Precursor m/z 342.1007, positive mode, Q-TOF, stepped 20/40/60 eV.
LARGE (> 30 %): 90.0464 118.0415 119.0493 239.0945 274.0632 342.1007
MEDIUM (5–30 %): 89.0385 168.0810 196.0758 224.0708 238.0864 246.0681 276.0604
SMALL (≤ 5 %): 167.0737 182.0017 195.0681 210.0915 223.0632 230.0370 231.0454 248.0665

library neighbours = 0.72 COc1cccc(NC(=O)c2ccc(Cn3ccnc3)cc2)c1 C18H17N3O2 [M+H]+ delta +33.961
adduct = [M+H]+
candidate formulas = C18H16ClN3O2 (+0.9 ppm), C8H14ClF2N9O2 (+2.1 ppm), C16H15N5O2S (-3.6 ppm), C10H14F3N5O5 (-3.8 ppm), C11H20F5NOS2 (+8.1 ppm); 77 CHNOPSFCl formulas within 10 ppm
formula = C18H16ClN3O2
groups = amide, methoxy, benzene ring, imidazole, aryl chloride
smiles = COc1ccc(Cl)c(NC(=O)c2ccc(Cn3ccnc3)cc2)c1
name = N-(2-chloro-5-methoxyphenyl)-4-[(1H-imidazol-1-yl)methyl]benzamide
